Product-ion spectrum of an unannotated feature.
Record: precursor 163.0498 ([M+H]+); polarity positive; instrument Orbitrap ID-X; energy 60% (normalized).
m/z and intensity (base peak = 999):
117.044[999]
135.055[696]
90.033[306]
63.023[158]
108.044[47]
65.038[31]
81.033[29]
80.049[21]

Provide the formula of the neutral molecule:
C8H6N2O2
SMILES:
O=C(O)c1ccc2cc[nH]c2n1
